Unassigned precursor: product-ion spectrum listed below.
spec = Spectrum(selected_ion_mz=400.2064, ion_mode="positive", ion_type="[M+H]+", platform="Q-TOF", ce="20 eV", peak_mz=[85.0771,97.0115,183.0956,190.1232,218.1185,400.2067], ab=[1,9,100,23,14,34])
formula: C22H29N3O2S
smiles: CC(C)C(NC(=O)Cc1ccccc1)C(=O)N1CCN(Cc2cccs2)CC1
